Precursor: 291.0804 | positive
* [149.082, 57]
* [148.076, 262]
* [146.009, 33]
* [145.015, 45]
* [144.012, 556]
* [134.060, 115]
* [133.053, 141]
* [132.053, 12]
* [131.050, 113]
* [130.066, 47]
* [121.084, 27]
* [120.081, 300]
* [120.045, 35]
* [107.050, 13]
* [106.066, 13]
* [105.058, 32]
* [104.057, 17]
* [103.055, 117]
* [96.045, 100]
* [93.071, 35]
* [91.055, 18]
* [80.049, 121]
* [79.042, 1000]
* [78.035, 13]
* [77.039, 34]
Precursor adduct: [M+H]+. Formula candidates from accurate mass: C11H15FN2O4S (-1.8 ppm), C14H14N2O3S (+2.1 ppm), C11H12F6O2 (-3.5 ppm), C11H12F2N2O5 (+5.8 ppm), C14H11FN2O4 (+9.8 ppm); 54 CHNOPSFCl formulas within 10 ppm. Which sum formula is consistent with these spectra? C14H14N2O3S. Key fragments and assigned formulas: 144.012 C5H6NO2S+, 120.081 C8H10N+, 79.042 C5H5N+. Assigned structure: CC1COc2ccccc2N1S(=O)(=O)c1cccnc1. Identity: 3-methyl-4-(pyridine-3-sulfonyl)-3,4-dihydro-2H-1,4-benzoxazine. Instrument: Bruker timsTOF Pro 2. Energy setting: 40 eV. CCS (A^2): 161.3.
